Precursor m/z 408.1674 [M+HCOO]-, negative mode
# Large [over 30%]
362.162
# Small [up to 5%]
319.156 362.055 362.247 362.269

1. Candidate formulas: C14H28F3NO4S (+0.2 ppm), C20H21N5O2 (-0.9 ppm), C17H22FN5O3 (-4.0 ppm), C13H26FN7S2 (+4.6 ppm); 27 CHNOPSFCl formulas within 5 ppm
2. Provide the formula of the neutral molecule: C20H21N5O2
3. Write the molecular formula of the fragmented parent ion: C21H22N5O4-
4. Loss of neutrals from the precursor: CH2O2 (formic acid from the adduct) to 362.162
5. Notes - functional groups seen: amide, benzene ring, pyridine, pyrazole
6. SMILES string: CC(C)(C)c1cc(C(=O)Nc2cccc(C(=O)Nc3ccncc3)c2)n[nH]1
7. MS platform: Orbitrap ID-X
8. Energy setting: NCE 20
